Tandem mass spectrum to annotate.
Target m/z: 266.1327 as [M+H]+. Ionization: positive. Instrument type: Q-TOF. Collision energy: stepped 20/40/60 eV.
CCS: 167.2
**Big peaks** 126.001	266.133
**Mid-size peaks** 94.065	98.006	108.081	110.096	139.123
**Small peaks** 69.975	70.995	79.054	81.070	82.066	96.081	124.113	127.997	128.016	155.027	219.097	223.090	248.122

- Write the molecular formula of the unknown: C13H19N3OS
- Assigned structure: C1CC2CN(C(=O)c3cc(C)sn3)CC2CN1C
- Molecule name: rac-3-[(3aR,7aR)-5-methyl-octahydro-1H-pyrrolo[3,4-c]pyridine-2-carbonyl]-5-methyl-1,2-thiazole
